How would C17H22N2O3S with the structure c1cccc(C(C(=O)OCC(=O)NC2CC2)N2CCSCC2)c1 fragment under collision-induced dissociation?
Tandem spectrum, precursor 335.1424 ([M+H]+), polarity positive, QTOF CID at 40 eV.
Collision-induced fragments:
m=192.0840;h=1.00 [C11H14NS+]
m=164.0527;h=0.77 [C9H10NS+]
m=80.9821;h=0.12
m=265.1104;h=0.07
Ion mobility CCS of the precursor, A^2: 171.2
